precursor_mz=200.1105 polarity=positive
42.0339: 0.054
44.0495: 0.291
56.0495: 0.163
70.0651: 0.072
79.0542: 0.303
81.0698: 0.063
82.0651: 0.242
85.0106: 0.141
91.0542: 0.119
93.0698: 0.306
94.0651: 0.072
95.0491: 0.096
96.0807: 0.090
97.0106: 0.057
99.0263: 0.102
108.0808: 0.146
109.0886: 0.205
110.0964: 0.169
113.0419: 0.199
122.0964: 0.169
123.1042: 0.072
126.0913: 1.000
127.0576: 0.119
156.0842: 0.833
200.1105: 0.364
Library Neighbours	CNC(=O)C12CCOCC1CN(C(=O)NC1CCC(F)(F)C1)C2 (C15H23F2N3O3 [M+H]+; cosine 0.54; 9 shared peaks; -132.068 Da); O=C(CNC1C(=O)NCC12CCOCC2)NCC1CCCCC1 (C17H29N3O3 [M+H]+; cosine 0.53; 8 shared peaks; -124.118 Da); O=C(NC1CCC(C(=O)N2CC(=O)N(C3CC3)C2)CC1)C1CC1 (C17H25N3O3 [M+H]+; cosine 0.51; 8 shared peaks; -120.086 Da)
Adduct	[M+H]+
Neutral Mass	199.1031
Formula	C10H17NOS
Fragments	156.0842 C8H14NS+; 126.0913 C7H12NO+; 93.0698 C7H9+; 79.0542 C6H7+; 44.0495 C2H6N+
Smiles	CC1OC2(CS1)CN1CCC2CC1
Name	Cevimeline
Instrument	Orbitrap ID-X
Collision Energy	NCE 60%
